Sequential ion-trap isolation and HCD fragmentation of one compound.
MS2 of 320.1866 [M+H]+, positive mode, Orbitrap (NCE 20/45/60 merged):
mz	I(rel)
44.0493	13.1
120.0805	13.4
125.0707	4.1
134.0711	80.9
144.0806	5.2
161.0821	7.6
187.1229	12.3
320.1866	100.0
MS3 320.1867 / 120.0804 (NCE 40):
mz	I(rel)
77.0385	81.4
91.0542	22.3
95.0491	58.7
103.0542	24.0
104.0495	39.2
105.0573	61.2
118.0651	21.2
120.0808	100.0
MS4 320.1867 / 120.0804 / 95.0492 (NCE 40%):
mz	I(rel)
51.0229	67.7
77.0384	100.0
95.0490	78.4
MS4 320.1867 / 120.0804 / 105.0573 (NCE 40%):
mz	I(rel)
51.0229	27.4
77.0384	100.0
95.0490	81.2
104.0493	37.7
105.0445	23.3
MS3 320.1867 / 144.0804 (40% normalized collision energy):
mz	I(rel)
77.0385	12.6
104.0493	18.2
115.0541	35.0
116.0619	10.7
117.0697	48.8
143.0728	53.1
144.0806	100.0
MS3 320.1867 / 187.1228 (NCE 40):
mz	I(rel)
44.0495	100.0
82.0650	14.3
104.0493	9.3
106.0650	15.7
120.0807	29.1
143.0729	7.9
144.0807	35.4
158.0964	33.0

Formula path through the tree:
C19H22N5+, minus C7H7N3 gives C12H15N2+
formula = C19H21N5
smiles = c1c(C)nc(C)nc1N1CCN(c2nccc3ccccc23)CC1
